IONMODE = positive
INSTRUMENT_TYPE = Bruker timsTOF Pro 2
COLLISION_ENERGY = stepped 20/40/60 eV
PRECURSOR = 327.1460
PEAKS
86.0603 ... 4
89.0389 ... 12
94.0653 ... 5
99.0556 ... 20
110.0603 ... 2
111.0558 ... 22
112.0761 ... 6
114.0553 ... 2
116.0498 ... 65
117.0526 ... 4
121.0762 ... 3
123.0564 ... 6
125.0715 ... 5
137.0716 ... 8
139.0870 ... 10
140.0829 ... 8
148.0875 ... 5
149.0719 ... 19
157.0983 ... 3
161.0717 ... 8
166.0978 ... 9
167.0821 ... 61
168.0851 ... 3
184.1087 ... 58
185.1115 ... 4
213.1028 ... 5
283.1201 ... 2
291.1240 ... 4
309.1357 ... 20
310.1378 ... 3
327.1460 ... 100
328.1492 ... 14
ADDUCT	[M+H]+
FORMULA	C17H18N4O3
SMILES	Cn1cc(OC2COCC2NC(=O)Cc2ccc(C#N)cc2)cn1
NAME	2-(4-cyanophenyl)-N-[(3S,4S)-4-[(1-methyl-1H-pyrazol-4-yl)oxy]oxolan-3-yl]acetamide
